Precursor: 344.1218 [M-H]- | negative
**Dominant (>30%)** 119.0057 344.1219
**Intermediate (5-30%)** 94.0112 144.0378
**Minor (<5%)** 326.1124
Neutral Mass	345.1289
Formula	C18H17F2N3O2
Groups	amide, benzene ring
Smiles	Cc1ccc2c(C(=O)NC(C)c3noc(C(F)F)n3)c(C)ccc2c1
Instrument	Bruker timsTOF Pro 2
Collision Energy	20/40/60 eV combined
Ccs	184.8
